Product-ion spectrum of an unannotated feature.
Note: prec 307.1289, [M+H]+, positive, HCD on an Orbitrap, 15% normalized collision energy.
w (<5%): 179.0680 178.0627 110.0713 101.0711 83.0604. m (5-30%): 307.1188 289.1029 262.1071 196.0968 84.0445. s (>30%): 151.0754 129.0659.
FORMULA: C15H18N2O5
SMILES: COc1ccc(CC(=O)NC2CCC(=O)NC2=O)cc1OC
